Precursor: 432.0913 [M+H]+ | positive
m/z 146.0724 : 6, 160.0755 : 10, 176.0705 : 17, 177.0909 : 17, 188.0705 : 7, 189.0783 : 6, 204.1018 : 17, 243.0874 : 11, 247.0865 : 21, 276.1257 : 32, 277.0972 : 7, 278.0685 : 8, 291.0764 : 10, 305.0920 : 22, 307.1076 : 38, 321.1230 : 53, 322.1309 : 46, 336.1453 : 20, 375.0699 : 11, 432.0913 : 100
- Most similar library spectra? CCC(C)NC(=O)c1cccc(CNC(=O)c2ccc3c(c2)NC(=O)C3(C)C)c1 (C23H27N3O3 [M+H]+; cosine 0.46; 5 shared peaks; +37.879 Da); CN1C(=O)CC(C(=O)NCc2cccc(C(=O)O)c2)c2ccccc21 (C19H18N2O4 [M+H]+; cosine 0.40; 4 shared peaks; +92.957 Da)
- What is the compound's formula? C20H22BrN3O3
- Predicted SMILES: CNC(=O)N1N=C(c2ccc(Br)cc2)c2cc(OC)c(OC)cc2CC1C
- Which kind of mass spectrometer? Orbitrap ID-X, MSn scans merged into one pseudo-MS2
- CE: NCE 20/30/40/60 merged
